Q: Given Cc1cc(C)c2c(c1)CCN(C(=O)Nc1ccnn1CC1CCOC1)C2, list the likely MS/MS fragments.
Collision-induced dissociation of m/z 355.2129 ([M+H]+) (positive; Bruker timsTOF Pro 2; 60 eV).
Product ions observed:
+++ (above 30% of base peak):
173.0845 [C9H9N4+] / 170.0976 [C12H12N+] / 194.0933 [C9H12N3O2+] / 130.0728 / 122.0359 [C5H4N3O+] / 155.0739 [C11H9N+] / 110.0357 [C4H4N3O+] / 128.0629 [C10H8+] / 133.1022 [C10H13+] / 145.1024 [C11H13+]
++ (5-30%):
188.1078 [C12H14NO+] / 143.0866 [C11H11+]
Ion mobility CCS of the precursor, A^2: 192.0
